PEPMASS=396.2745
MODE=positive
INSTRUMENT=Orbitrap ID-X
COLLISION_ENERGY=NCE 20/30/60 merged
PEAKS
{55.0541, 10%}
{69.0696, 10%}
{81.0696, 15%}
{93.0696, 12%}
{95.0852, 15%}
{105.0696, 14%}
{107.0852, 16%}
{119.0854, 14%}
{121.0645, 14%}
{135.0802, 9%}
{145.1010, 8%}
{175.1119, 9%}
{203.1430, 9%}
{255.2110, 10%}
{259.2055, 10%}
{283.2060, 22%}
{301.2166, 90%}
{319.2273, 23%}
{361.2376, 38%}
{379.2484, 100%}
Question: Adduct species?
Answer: [M+NH4]+
Question: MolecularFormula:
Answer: C22H34O5
Question: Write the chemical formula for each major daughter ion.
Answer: 379.2484 C22H35O5+; 361.2376 C22H33O4+; 319.2273 C20H31O3+; 301.2166 C20H29O2+; 283.2060 C20H27O+
Question: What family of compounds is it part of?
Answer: Prenol lipids / Diterpenoids
Question: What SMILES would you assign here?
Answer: CC(=O)OCC1=CC(=O)CC2C1(C)CCC(C)C2(C)CCC(C)CC(=O)O
